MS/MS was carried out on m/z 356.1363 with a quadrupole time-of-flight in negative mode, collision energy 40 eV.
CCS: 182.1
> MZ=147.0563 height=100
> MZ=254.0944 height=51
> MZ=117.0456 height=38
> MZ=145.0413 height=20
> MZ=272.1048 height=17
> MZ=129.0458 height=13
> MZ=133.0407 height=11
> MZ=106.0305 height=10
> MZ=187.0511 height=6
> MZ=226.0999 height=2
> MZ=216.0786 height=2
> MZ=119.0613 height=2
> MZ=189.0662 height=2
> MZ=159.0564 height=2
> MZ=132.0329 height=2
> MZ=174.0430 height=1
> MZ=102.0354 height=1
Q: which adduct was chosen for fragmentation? [M-H]-
Formula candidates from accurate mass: C17H19N5O4 (-0.4 ppm), C16H22F2N3O2P (+5.1 ppm), C10H24N5O7P (+6.3 ppm); 64 CHNOPSFCl formulas within 10 ppm
Deduce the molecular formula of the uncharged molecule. C17H19N5O4
Interpreted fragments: 254.0944 C14H12N3O2-, 147.0563 C8H7N2O-, 117.0456 C7H5N2-
Q: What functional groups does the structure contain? amide; lactam; alcohol; tertiary amine; benzene ring; pyrrolidine
Proposed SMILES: Cc1noc(C2CC(O)CN2CC(=O)N2CC(=O)Nc3ccccc32)n1
